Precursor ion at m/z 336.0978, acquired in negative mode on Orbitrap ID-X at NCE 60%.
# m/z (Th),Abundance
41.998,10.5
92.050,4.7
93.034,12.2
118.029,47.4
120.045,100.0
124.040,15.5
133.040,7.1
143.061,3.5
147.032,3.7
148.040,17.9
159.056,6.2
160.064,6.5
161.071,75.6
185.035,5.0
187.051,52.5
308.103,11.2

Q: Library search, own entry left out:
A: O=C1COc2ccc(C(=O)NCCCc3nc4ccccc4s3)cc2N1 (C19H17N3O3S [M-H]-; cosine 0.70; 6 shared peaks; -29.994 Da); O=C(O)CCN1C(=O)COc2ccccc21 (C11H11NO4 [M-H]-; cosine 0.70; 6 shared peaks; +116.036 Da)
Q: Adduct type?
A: [M-H]-
Q: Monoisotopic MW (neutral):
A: 337.1063
Q: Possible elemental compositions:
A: C11H17F6N3S (+1.0 ppm), C18H18ClF2NO (+1.7 ppm), C18H15N3O4 (-3.5 ppm), C10H22ClF2N3O3S (+3.6 ppm); 34 CHNOPSFCl formulas within 5 ppm
Q: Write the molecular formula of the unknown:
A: C18H15N3O4
Q: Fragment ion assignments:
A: 187.051 C10H7N2O2-; 161.071 C9H9N2O-; 120.045 C7H6NO-
Q: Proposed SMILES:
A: c12cc(NC(=O)c3ccc4c(c3)OCC(=O)N4)ccc1NC(=O)CC2
